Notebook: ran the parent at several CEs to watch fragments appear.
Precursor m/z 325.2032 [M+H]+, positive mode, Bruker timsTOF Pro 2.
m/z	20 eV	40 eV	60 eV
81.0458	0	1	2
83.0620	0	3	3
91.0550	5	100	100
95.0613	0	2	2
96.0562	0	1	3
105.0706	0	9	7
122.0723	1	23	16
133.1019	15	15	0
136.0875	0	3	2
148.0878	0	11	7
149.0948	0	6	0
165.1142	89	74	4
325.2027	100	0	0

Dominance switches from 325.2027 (C19H25N4O+) to 91.0550 (C7H7+) across the collision energy range.
formula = C19H24N4O
name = 3-methyl-2-phenyl-1-[4-(pyridazin-3-yl)piperazin-1-yl]butan-1-one
smiles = CC(C)C(C(=O)N1CCN(c2cccnn2)CC1)c1ccccc1
